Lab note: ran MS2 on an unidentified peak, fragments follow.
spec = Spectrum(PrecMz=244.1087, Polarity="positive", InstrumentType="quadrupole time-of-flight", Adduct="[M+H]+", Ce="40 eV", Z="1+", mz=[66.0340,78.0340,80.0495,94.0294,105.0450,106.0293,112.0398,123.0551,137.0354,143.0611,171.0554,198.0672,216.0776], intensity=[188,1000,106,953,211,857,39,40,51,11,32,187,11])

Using [M+H]+, the arithmetic 244.1087 - 1.0073 gives 243.1014 Da for M.
Mass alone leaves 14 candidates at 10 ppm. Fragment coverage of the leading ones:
C10H14FN3O3 -2.0 ppm, 99%
C13H13N3O2 +2.7 ppm, 100%
C11H18NO3P -4.1 ppm, 91%
C8H14ClN7 +6.2 ppm, 99%
Coverage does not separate C13H13N3O2 from C8H14ClN7; the formula is C13H13N3O2 (+2.7 ppm, RDBE 9).
Can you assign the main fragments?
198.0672 C11H8N3O+, loss of ethanol (C2H6O)
137.0354 C6H5N2O2+, loss of C7H9N
123.0551 C6H7N2O+, loss of C7H7NO
106.0293 C6H4NO+, loss of C7H10N2O
105.0450 C6H5N2+, loss of C7H9NO2
94.0294 C5H4NO+, loss of C8H10N2O
80.0495 C5H6N+, loss of C8H8N2O2
78.0340 C5H4N+, loss of C8H10N2O2
66.0340 C4H4N+, loss of C9H10N2O2
Candidate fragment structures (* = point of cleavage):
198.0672 *c1cccc(NC(=O)c2cccnc2)n1
137.0354 *Oc1cccc(NC(*)=O)n1
123.0551 *NC(=O)c1cccnc1
106.0293 *C(=O)c1cccnc1
Name: N-(6-ethoxypyridin-2-yl)pyridine-3-carboxamide; Formula: C13H13N3O2; SMILES: CCOc1cccc(NC(=O)c2cccnc2)n1
